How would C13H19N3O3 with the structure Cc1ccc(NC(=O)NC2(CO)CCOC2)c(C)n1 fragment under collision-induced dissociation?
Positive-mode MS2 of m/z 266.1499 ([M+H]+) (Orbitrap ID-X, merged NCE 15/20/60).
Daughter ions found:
80.050 (4), 96.081 (4), 121.077 (19), 123.092 (15), 149.071 (100), 266.150 (60)
